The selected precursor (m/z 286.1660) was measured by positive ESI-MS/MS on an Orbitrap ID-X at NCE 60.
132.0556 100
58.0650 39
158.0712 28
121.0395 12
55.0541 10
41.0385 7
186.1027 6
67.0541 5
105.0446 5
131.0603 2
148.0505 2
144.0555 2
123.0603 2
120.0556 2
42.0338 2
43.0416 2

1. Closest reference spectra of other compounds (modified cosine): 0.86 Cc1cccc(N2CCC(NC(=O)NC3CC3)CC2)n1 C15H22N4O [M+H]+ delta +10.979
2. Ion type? [M+H]+
3. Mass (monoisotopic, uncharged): 285.1590
4. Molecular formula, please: C15H19N5O
5. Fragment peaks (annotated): 186.1027 C11H12N3+; 158.0712 C9H8N3+; 132.0556 C7H6N3+; 121.0395 C6H5N2O+; 67.0541 C5H7+; 58.0650 C3H8N+; 55.0541 C4H7+; 41.0385 C3H5+
6. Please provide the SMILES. N#Cc1ccc(N2CCC(NC(=O)NC3CC3)CC2)nc1
